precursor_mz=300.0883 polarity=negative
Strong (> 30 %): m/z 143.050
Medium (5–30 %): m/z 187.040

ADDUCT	[M-H]-
FORMULA	C16H15NO5
FRAGMENTS	187.040 C11H7O3-, 143.050 C10H7O-
RDBE	10
SMILES	O=C(O)C1COCCN1C(=O)c1cccc(-c2ccoc2)c1
NAME	4-[3-(furan-3-yl)benzoyl]morpholine-3-carboxylic acid
INSTRUMENT	Bruker timsTOF Pro 2
COLLISION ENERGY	40 eV
